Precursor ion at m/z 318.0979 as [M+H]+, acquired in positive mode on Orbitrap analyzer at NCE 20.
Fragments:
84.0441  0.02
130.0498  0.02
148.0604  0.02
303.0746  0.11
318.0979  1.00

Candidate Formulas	C8H17ClFN5O5 (+1.3 ppm), C16H15NO6 (+2.2 ppm), C14H17F2NO3S (+2.8 ppm), C11H16ClN5O4 (+4.9 ppm), C12H14F3N5S (-5.0 ppm); 25 CHNOPSFCl formulas within 5 ppm
Formula	C16H15NO6
Precursor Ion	C16H16NO6+
Rdbe	10
Np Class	Alkaloids / Anthranilic acid alkaloids / Acridone alkaloids
Smiles	O(C)c1c(O)cc(O)c2c(=O)c3ccc(O)c(OC)c3n(C)c12
Name	buxifoliadine-H
